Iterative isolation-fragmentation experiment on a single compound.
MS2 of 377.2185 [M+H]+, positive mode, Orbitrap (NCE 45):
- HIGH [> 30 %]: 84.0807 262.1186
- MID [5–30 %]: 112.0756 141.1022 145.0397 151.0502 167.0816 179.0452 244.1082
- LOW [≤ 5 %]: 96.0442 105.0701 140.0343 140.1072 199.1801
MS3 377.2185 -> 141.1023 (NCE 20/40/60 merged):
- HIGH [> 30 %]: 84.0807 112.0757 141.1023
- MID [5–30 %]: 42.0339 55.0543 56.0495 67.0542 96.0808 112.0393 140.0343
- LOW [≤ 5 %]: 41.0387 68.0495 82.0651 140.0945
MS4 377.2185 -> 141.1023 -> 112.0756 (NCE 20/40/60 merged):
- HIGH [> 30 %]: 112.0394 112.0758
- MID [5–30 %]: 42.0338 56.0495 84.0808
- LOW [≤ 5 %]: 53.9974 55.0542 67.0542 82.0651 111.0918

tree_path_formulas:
C19H29N4O4+ -(C12H16N2O3)-> C7H13N2O+ -(CH3N)-> C6H10NO+
Q: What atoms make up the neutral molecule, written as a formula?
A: C19H28N4O4
Q: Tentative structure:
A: CC1CN(CC2CCCN2C(=O)CNC(=O)c2ncccc2O)CC(C)O1
